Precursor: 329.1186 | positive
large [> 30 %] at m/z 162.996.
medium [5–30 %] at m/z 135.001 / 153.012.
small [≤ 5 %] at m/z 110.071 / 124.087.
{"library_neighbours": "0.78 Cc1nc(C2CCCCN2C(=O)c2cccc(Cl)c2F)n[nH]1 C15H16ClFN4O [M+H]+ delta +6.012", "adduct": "[M+H]+", "candidate_formulas": "C15H16N6OS (+2.1 ppm), C14H27Cl2O2P (-3.8 ppm), C22H16O3 (+4.2 ppm); 33 CHNOPSFCl formulas within 5 ppm", "formula": "C15H16N6OS", "precursor_ion": "C15H17N6OS+", "groups": "amide, benzene ring, piperazine, imidazole", "smiles": "Cn1ccnc1N1CCN(C(=O)c2ccc3nsnc3c2)CC1", "instrument": "Orbitrap ID-X", "collision_energy": "NCE 60"}
